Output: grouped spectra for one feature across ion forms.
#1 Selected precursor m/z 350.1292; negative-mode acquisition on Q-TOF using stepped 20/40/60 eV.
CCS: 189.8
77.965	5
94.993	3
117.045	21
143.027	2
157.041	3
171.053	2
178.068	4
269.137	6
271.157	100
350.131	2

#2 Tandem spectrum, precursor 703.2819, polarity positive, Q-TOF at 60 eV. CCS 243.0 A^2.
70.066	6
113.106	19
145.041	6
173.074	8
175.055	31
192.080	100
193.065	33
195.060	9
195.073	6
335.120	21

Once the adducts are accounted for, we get 351.1365 from 350.1292 as [M-H]-; 351.1373 from 703.2819 as [2M+H]+.
Formula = C15H21N5O3S
Fragments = from the [2M+H]+ precursor, 192.080 C6H14N3O2S+; 173.074 C7H13N2OS+; 145.041 C8H5N2O+; 113.106 C6H13N2+; 70.066 C4H8N+
Smiles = C1CC(NS(N)(=O)=O)CCN1CCC(=O)Nc1cccc(C#N)c1
